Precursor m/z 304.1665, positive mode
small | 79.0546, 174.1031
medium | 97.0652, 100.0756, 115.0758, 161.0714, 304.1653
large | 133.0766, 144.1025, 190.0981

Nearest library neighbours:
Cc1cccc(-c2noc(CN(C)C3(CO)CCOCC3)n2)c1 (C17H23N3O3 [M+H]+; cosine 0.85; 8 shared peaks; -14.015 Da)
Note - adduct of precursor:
[M+H]+
Elemental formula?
C16H21N3O3
Write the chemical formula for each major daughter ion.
190.0981 C10H12N3O+, 161.0714 C9H9N2O+, 144.1025 C7H14NO2+, 133.0766 C8H9N2+, 115.0758 C6H11O2+, 100.0756 C5H10NO+, 97.0652 C6H9O+
Suggested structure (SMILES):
Cc1cccc(-c2noc(CNC3(CO)CCOCC3)n2)c1
MS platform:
Bruker timsTOF Pro 2
Which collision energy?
20 eV
Collision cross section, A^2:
179.0
